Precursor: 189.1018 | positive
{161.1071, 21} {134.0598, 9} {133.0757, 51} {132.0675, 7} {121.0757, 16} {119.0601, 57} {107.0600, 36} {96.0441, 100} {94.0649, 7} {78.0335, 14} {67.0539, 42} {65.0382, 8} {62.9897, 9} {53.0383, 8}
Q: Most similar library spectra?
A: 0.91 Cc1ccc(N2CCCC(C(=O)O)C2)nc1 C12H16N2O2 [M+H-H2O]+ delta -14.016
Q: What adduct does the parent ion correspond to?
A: [M+H-H2O]+
Q: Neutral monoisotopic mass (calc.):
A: 206.1055
Q: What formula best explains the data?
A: C11H14N2O2
Q: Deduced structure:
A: O=C(O)C1CCCN(c2ccccn2)C1
Q: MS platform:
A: Orbitrap ID-X
Q: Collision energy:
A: 60% (normalized)
